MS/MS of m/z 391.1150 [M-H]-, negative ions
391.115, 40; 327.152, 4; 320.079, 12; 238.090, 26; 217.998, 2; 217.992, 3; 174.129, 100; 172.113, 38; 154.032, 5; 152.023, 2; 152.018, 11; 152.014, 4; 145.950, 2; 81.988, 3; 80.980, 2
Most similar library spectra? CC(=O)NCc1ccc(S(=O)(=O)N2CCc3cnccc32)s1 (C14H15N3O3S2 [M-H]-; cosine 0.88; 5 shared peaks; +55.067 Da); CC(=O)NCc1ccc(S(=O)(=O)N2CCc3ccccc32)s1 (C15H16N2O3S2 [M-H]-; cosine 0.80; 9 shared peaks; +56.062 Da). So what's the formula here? C19H24N2O3S2. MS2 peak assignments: 320.079 C16H18NO2S2-; 238.090 C12H16NO2S-; 174.129 C12H16N-; 172.113 C12H14N-; 152.018 C7H6NOS-. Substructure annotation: amide, aniline nitrogen, sulfonamide, benzene ring, thiophene. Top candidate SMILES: CC(=O)NCc1ccc(S(=O)(=O)N2CCc3cc(C(C)(C)C)ccc32)s1. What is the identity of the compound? N-({5-[(5-tert-butyl-2,3-dihydro-1H-indol-1-yl)sulfonyl]thiophen-2-yl}methyl)acetamide. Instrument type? Bruker timsTOF Pro 2. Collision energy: 20/40/60 eV combined. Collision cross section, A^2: 187.8.
